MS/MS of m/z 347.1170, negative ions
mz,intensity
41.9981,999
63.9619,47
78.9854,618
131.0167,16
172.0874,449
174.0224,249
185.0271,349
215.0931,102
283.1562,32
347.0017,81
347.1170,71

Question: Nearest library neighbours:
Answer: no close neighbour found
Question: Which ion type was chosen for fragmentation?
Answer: [M-H]-
Question: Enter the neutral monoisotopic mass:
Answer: 348.1256
Question: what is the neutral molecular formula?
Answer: C16H20N4O3S
Question: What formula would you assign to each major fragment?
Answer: 172.0874 C10H10N3-, 78.9854 CH3O2S-, 41.9981 CNO-
Question: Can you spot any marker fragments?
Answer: 41.9981 = cyanate
Question: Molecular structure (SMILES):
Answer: Cc1cc(NC(=O)NC2(C)CCS(=O)(=O)C2)nn1-c1ccccc1
Question: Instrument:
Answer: Orbitrap ID-X
Question: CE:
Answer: NCE 20
